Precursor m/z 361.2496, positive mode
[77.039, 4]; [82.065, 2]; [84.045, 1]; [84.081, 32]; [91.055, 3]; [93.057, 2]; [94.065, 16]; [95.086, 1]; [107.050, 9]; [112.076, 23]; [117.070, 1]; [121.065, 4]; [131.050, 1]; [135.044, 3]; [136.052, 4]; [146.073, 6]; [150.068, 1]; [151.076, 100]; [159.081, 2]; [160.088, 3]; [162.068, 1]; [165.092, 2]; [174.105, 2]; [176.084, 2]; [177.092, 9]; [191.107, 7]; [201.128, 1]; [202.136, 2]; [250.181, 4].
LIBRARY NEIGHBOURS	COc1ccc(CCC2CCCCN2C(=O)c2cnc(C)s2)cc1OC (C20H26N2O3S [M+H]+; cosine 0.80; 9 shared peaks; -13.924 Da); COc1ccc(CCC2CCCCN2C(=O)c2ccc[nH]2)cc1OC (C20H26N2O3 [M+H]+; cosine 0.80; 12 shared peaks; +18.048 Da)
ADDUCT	[M+H]+
FORMULA	C21H32N2O3
FRAGMENTS	151.076 C9H11O2+; 112.076 C6H10NO+; 84.081 C5H10N+
DIAGNOSTIC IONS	121.065 = methoxybenzyl; 107.050 = hydroxybenzyl; 84.081 = tetrahydropyridinium (piperidine type); 77.039 = phenyl
NAME	2-[2-(3,4-dimethoxyphenyl)ethyl]-1-(piperidine-4-carbonyl)piperidine
SMILES	COc1ccc(CCC2CCCCN2C(=O)C2CCNCC2)cc1OC
INSTRUMENT	Bruker timsTOF Pro 2
COLLISION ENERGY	60 eV
CCS	182.4
